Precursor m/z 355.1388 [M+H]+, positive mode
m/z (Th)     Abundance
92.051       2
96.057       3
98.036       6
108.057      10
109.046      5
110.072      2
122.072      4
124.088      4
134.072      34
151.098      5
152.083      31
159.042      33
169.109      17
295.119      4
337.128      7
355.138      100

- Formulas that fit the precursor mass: C16H17F3N4O2 (+3.3 ppm), C11H18N10O2S (-5.6 ppm), C21H22O3S (+7.2 ppm), C17H23ClN2O4 (-8.8 ppm), C9H22F4N6S2 (+9.0 ppm); 80 CHNOPSFCl formulas within 10 ppm
- Give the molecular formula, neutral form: C16H17F3N4O2
- Determine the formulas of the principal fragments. 337.128 C16H16F3N4O+, 295.119 C16H15N4O2+, 159.042 C8H6F3+
- Any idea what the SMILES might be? O=C(Cc1ccccc1C(F)(F)F)NCC1CCC(c2ncn[nH]2)O1
- Instrument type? Bruker timsTOF Pro 2
- Energy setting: 20/40/60 eV combined
- CCS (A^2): 177.0
